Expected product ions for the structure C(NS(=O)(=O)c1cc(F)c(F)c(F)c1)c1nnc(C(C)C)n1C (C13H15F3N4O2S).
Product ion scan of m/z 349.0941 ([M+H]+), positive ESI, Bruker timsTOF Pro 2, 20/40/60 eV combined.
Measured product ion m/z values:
major [over 30%]: 139.0985 349.0948 [C13H16F3N4O2S+] | moderate [5 to 30%]: 110.0717 [C5H8N3+] 111.0668 [C4H7N4+] 126.0905 126.1034 [C6H12N3+] 138.1030 [C7H12N3+] 153.1140 [C7H13N4+]
CCS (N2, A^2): 175.8
